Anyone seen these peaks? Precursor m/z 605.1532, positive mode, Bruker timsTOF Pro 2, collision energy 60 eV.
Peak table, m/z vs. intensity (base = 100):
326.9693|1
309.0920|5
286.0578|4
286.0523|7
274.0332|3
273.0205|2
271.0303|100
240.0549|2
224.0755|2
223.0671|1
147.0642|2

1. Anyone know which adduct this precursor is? [2M+H]+
2. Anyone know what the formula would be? C15H14N2O3S
3. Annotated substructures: amide; benzene ring
4. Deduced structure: CS(=O)c1ccc(C(=O)Nc2ccccc2C(N)=O)cc1
